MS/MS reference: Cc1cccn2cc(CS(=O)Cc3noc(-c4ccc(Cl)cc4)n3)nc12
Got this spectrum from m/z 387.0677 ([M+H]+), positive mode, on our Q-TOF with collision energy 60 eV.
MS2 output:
intense at m/z 146.0842,145.0765.
moderate at m/z 119.0612,131.0608,93.0576.
faint at m/z 92.0498.
